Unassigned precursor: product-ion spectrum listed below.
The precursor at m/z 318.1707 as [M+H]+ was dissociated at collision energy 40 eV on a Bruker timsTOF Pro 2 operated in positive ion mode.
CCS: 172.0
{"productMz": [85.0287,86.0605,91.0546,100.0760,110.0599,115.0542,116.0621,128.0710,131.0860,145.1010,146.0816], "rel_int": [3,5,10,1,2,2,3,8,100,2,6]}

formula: C18H23NO4
smiles: O=C(O)CC1CN(C(=O)CC2CCCc3ccccc32)CCO1
